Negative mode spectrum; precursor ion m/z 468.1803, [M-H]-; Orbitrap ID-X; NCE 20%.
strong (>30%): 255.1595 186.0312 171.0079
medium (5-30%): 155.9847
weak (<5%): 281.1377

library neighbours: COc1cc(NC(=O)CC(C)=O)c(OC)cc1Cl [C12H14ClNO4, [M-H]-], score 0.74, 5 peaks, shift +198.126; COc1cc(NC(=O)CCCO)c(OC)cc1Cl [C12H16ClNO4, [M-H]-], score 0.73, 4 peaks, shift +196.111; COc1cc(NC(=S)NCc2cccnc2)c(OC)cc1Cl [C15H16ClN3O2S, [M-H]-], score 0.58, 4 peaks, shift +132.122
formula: C24H28ClN5O3
smiles: COc1cc(OC)c(NC(=O)Nc2ccc3nc(N4CCN(C)CC4)cc(C)c3c2)cc1Cl
name: 1-(5-chloro-2,4-dimethoxyphenyl)-3-[4-methyl-2-(4-methylpiperazin-1-yl)quinolin-6-yl]urea
